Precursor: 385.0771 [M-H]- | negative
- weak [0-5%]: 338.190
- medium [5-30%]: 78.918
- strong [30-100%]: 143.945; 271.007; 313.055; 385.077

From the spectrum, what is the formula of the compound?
C16H23BrN2O4
Which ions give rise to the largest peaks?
313.055 C13H18BrN2O2-; 271.007 C10H12BrN2O2-; 143.945 C4H3BrN-
What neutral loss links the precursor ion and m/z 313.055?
C3H4O2
Diagnostic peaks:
78.918 = bromide
Canonical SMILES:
CC(C)n1cc(Br)cc1C(=O)N(CCC(=O)O)C1CCOCC1
MS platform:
Bruker timsTOF Pro 2
Which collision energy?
stepped 20/40/60 eV
CCS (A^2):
191.6
